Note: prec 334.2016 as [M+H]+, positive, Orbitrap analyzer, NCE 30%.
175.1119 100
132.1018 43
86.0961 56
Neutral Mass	333.1940
Formula	C19H27NO4
Fragments	175.1119 C12H15O+; 132.1018 C6H14NO2+; 86.0961 C5H12N+
Diagnostic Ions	86.0961 = leucine/isoleucine immonium
Smiles	CC(C)CC(NC(=O)Cc1ccc2c(c1)CCC(C)(C)O2)C(=O)O
